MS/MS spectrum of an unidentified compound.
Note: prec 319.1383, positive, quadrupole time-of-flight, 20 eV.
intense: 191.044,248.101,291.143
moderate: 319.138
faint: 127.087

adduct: [M+H]+
neutral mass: 318.1304
precursor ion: C13H18F3N4O2+
fragments: 291.143 C12H18F3N4O+, 248.101 C10H13F3N3O+, 191.044 C7H6F3N2O+
neutral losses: CO (carbon monoxide) to 291.143
formula: C13H17F3N4O2
rdbe: 6
groups: amide; lactam; pyrazole; trifluoromethyl
smiles: CC1C(=O)NCCCN1C(=O)c1cnn(CCC(F)(F)F)c1
name: (3S)-3-methyl-4-[1-(3,3,3-trifluoropropyl)-1H-pyrazole-4-carbonyl]-1,4-diazepan-2-one
